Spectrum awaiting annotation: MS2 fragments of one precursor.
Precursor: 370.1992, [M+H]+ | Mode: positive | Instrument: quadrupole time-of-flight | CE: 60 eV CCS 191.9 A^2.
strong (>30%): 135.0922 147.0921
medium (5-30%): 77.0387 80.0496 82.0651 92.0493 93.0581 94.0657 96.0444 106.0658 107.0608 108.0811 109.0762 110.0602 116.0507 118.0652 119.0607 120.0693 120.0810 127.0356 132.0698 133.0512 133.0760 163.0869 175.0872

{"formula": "C18H23N7O2", "groups": "lactam, methoxy, nitrile, pyrazole", "smiles": "COCCN1C(=O)CC(CNc2cnc(C#N)cn2)C1c1cnn(C)c1C"}
